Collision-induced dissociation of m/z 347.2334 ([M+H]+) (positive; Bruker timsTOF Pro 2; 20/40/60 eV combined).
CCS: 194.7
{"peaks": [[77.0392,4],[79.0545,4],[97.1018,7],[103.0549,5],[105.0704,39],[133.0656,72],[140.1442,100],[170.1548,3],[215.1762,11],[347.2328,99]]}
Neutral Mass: 346.2256
Formula: C20H30N2O3
Fragments: 215.1762 C11H23N2O2+, 140.1442 C9H18N+, 133.0656 C9H9O+, 105.0704 C8H9+, 103.0549 C8H7+, 97.1018 C7H13+, 79.0545 C6H7+, 77.0392 C6H5+
Smiles: CC(NCC1CCCCC1)C(O)C(=O)NC1CCOc2ccccc21
